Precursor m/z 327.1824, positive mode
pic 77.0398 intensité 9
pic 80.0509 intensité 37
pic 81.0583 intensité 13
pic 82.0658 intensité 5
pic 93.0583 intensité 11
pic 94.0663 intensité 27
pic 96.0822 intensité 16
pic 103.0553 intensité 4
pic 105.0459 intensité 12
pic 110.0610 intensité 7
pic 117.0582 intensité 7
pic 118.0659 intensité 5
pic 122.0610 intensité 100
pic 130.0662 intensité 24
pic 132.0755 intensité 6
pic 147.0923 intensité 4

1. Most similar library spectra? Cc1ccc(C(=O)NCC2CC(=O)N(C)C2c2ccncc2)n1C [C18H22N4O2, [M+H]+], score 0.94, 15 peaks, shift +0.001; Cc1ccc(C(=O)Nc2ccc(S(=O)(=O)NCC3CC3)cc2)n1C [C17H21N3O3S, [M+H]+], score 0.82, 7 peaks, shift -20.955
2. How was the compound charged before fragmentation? [M+H]+
3. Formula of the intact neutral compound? C18H22N4O2
4. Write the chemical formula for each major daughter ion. 130.0662 C9H8N+; 122.0610 C7H8NO+; 105.0459 C6H5N2+; 96.0822 C6H10N+; 94.0663 C6H8N+; 93.0583 C6H7N+; 81.0583 C5H7N+; 80.0509 C5H6N+
5. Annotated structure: Cc1ccn(C)c1C(=O)NCC1CC(=O)N(C)C1c1ccncc1
6. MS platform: Bruker timsTOF Pro 2
7. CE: 60 eV
8. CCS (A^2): 185.0
